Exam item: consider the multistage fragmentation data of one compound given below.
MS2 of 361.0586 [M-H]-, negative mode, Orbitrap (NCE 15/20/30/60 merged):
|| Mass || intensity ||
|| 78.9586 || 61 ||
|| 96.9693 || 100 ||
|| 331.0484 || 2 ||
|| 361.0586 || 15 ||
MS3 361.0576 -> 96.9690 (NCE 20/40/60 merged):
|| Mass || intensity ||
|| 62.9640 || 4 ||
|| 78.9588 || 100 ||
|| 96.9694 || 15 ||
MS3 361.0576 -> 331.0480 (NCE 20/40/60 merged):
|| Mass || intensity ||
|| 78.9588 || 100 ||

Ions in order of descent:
C16H14N2O6P- -(C16H12N2O2)-> H2O4P-
C16H14N2O6P- -(CH2O)-> C15H12N2O5P-
What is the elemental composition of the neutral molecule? C16H15N2O6P
What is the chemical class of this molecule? Diphenylmethanes
Any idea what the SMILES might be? O=C1NC(c2ccccc2)(c2ccccc2)C(=O)N1COP(=O)(O)O
Name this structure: Fosphenytoin
